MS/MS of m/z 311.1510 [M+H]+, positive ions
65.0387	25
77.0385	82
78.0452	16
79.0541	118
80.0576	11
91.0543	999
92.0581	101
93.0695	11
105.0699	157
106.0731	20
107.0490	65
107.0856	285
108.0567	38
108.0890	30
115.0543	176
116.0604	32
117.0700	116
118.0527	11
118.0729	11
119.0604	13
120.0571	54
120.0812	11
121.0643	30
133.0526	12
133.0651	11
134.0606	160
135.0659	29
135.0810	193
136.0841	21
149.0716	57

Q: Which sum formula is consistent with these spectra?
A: C17H18N4O2
Q: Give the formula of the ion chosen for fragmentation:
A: C17H19N4O2+
Q: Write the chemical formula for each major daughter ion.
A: 135.0810 C9H11O+; 107.0856 C8H11+; 91.0543 C7H7+
Q: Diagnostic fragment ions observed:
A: 77.0385 = phenyl
Q: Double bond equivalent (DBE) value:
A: 11
Q: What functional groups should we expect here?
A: methoxy; benzene ring
Q: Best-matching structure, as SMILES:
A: COc1cccc(-c2nnn(CCOc3ccc(C)cc3)n2)c1
Q: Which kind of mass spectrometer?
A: Bruker timsTOF Pro 2
Q: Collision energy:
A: 40 eV
Q: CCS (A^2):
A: 175.4
